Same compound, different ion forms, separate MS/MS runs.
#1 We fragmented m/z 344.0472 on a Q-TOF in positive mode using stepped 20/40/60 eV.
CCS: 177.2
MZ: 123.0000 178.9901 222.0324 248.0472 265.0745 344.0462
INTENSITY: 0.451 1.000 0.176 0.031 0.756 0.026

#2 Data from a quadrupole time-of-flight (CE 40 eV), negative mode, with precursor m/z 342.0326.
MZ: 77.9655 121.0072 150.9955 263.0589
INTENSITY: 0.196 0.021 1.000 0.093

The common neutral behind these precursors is 343.0399 from 344.0472 as [M+H]+; 343.0399 from 342.0326 as [M-H]-.
{"formula": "C13H14ClN3O4S", "fragments": "from the [M+H]+ precursor, 265.0745 C13H14ClN2O2+; 248.0472 C13H11ClNO2+; 222.0324 C11H9ClNO2+; 178.9901 C9H4ClO2+; 123.0000 C7H4Cl+", "smiles": "NS(=O)(=O)N1CCN(C(=O)c2cc3cc(Cl)ccc3o2)CC1"}
